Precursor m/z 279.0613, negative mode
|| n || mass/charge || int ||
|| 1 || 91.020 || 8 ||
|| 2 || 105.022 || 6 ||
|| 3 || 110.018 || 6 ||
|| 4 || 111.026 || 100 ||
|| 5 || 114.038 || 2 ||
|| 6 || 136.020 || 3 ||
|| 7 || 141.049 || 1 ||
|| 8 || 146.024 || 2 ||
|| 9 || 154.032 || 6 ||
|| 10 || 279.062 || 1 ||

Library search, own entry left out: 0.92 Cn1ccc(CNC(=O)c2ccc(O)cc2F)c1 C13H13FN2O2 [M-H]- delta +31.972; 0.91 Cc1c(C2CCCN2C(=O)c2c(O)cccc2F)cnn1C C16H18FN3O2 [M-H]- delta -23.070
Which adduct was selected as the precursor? [M-H]-
Which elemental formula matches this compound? C13H13FN2O2S
Formula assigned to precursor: C13H12FN2O2S-
What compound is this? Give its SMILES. Cc1nc(CNC(=O)c2ccc(O)cc2F)c(C)s1
Assigned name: N-[(2,5-dimethyl-1,3-thiazol-4-yl)methyl]-2-fluoro-4-hydroxybenzamide
Instrument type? Bruker timsTOF Pro 2
Which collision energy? 40 eV
Collision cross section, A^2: 169.0
